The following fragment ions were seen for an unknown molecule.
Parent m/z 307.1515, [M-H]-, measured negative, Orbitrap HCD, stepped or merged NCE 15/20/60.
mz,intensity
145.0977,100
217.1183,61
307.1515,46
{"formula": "C12H24N2O7", "name": "fructosyl-lysine", "smiles": "NC(CCCCNCC(=O)C(O)C(O)C(O)CO)C(=O)O", "reported_from": "Escherichia coli"}
